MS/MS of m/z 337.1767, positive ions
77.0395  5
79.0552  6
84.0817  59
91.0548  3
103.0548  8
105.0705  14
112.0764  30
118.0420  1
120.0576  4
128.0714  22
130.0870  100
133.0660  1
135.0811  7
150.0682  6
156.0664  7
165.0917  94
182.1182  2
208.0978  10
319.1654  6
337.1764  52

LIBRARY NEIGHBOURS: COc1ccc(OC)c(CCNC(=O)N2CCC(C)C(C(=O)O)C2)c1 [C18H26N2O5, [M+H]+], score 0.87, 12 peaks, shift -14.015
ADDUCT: [M+H]+
FORMULA: C17H24N2O5
FRAGMENTS: 165.0917 C10H13O2+; 130.0870 C6H12NO2+; 128.0714 C6H10NO2+; 112.0764 C6H10NO+; 84.0817 C5H10N+
SMILES: COc1ccc(CCNC(=O)N2CCCC(C(=O)O)C2)c(OC)c1
INSTRUMENT: Bruker timsTOF Pro 2
COLLISION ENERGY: 20/40/60 eV combined
CCS: 170.3
